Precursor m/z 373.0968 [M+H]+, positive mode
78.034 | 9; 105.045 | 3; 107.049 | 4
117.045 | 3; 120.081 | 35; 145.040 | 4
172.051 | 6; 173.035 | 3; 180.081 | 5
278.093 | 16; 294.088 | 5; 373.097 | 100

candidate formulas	C17H16N4O4S (+0.8 ppm), C12H11F3N8O3 (-2.9 ppm), C15H26Cl2O4S (-9.0 ppm); 147 CHNOPSFCl formulas within 10 ppm
formula	C17H16N4O4S
fragments	278.093 C16H12N3O2+, 172.051 C9H6N3O+, 145.040 C8H5N2O+, 117.045 C7H5N2+, 78.034 C5H4N+
groups	amide; sulfonamide; benzene ring; pyridine
smiles	N(C)S(=O)(=O)c1ccc(CNC(=O)c2cc(-c3ccccn3)no2)cc1
instrument	Bruker timsTOF Pro 2
collision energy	stepped 20/40/60 eV
ccs	176.0
